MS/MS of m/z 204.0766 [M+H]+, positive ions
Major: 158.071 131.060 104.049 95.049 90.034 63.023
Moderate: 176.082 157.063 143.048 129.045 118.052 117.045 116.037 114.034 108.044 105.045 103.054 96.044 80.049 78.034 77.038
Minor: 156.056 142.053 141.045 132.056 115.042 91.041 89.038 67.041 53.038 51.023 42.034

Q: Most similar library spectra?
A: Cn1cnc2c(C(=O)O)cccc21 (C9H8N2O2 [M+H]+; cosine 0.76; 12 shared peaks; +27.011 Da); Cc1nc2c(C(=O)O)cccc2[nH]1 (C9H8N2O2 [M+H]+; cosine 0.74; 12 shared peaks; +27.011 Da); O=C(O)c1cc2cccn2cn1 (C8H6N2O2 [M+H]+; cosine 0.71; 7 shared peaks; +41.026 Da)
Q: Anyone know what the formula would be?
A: C10H9N3O2
Q: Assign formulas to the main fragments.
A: 158.071 C9H8N3+; 90.034 C6H4N+; 63.023 C5H3+
Q: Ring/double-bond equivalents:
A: 8
Q: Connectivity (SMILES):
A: Cn1cc(-c2ccc(C(=O)O)nc2)cn1
Q: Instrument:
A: Orbitrap ID-X
Q: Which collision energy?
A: NCE 60
